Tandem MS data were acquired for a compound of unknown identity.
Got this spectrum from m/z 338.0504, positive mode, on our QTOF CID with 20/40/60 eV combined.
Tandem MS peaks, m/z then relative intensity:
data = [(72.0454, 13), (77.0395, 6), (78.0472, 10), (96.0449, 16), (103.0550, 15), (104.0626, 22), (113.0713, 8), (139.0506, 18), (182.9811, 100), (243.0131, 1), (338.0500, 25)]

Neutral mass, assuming [M+H]+: 338.0504 - 1.0073 = 337.0431 Da.
Elemental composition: C14H16BrN3O2, +1.6 ppm, RDBE 8.
Proposed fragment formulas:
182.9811 C8H8Br+, loss of C6H9N3O2
139.0506 C6H7N2O2+, loss of C8H10BrN
104.0626 C8H8+, loss of C6H9BrN3O2
103.0550 C8H7+, loss of C6H10BrN3O2
96.0449 C5H6NO+, loss of C9H11BrN2O
Cleavage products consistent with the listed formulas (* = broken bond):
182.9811 *Cc1cccc(C)c1Br
139.0506 *C(=O)NCc1cc(C)no1
104.0626 *Cc1cccc(C)c1*
103.0550 *Cc1cccc(C)c1*
The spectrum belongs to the C14H16BrN3O2 compound Cc1cc(CNC(=O)NCc2cccc(C)c2Br)on1.
